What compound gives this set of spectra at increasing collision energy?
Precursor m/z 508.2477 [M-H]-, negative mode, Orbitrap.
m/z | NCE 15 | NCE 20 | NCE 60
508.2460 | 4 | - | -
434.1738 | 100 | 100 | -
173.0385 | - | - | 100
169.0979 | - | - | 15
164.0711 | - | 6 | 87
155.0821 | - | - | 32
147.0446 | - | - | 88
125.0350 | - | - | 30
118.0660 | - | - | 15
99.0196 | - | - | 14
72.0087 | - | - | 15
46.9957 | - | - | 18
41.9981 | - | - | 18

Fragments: 173.0385 C6H9N2O2S-; 169.0979 C8H13N2O2-; 164.0711 C9H10NO2-; 155.0821 C7H11N2O2-; 147.0446 C9H7O2-; 118.0660 C8H8N-; 72.0087 C2H2NO2-; 46.9957 CH3S-
Formula: C25H39N3O6S
Smiles: CSCCC(NC(=O)OC(C)(C)C)C(=O)NC(CC(C)C)C(=O)NC(Cc1ccccc1)C(=O)O
Name: Boc-Met-Leu-Phe-OH
